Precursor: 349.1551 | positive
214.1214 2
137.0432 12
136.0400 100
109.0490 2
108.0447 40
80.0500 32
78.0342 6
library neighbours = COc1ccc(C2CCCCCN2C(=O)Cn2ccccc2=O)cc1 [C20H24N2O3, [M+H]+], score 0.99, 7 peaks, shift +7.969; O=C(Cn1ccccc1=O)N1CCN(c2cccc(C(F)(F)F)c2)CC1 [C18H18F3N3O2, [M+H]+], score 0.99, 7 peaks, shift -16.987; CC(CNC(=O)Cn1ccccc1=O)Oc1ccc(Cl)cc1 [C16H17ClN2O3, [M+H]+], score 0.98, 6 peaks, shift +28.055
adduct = [M+H]+
formula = C21H20N2O3
precursor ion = C21H21N2O3+
rdbe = 13
smiles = c1ccccc1-c1ccccc1OCCNC(=O)Cn1ccccc1=O
instrument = Bruker timsTOF Pro 2
collision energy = 20/40/60 eV combined
ccs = 259.9
